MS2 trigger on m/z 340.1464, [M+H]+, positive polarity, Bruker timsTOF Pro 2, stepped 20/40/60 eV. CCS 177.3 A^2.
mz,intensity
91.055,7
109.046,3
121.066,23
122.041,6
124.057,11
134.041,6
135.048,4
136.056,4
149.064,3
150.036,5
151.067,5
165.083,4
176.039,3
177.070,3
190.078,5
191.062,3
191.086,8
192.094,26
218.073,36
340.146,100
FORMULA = C19H18FN3O2
FRAGMENTS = 218.073 C11H9FN3O+; 192.094 C10H11FN3+; 190.078 C10H9FN3+
SMILES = COc1cccc(CC(=O)Nc2c(-c3ccc(F)cc3)ncn2C)c1
NAME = N-[4-(4-fluorophenyl)-1-methyl-1H-imidazol-5-yl]-2-(3-methoxyphenyl)acetamide
